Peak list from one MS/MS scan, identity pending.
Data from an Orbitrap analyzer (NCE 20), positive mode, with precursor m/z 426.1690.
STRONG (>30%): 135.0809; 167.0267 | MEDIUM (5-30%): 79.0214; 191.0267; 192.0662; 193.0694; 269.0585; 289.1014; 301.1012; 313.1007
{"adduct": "[M+NH4]+", "neutral_mass": "408.1340", "precursor_ion": "C21H29ClNO6+", "fragments": "313.1007 C19H18ClO2+, 167.0267 C9H8ClO+, 135.0809 C9H11O+", "formula": "C21H25ClO6", "rdbe": "9", "class": "Carbohydrates and carbohydrate conjugates", "groups": "alcohol; benzene ring; aryl chloride", "smiles": "CCOc1ccc(Cc2cc(C3OC(CO)C(O)C(O)C3O)ccc2Cl)cc1", "name": "Dapagliflozin"}
